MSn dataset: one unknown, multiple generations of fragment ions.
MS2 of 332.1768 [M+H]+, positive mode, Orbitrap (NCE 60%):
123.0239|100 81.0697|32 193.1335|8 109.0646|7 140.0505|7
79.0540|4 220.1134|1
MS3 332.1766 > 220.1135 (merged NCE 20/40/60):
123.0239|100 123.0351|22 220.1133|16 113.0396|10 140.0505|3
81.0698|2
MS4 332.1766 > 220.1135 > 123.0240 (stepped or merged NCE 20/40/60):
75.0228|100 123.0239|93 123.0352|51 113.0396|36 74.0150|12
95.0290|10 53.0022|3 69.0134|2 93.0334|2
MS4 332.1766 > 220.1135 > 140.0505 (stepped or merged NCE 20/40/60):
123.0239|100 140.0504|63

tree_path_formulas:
C18H23FN3O2+ -(C5H8N2O)-> C13H15FNO+ -(C6H11N)-> C7H4FO+
C18H23FN3O2+ -(C5H8N2O)-> C13H15FNO+ -(C6H8)-> C7H7FNO+
FORMULA: C18H22FN3O2
SMILES: c1(C2(NC(=O)c3ccccc3F)CCCCC2)nc(C(C)C)no1
NAME: 2-FLUORO-N-{1-[3-(PROPAN-2-YL)-1,2,4-OXADIAZOL-5-YL]CYCLOHEXYL}BENZAMIDE
